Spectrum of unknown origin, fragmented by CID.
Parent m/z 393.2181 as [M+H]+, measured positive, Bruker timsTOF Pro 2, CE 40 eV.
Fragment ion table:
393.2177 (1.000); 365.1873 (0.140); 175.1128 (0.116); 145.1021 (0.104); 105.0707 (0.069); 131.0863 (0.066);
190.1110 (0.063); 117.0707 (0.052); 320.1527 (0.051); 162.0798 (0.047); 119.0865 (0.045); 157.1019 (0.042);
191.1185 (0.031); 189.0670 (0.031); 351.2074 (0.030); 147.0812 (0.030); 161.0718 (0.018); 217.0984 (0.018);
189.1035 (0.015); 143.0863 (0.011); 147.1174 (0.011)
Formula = C24H28N2O3
Smiles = CCN1C(=O)CCc2cc(NC(=O)C3(c4ccc(C)cc4)CCOCC3)ccc21
